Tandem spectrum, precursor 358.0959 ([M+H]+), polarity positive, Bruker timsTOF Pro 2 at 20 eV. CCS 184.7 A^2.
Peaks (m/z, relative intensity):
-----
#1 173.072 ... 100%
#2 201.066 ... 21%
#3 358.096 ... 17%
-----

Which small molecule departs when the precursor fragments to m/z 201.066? C7H8ClNO. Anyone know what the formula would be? C18H16ClN3O3. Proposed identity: N-(3-chloro-4-methoxyphenyl)-2-(3-methyl-4-oxo-3,4-dihydrophthalazin-1-yl)acetamide. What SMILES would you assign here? c1(Cl)cc(NC(=O)Cc2nn(C)c(=O)c3ccccc23)ccc1OC.
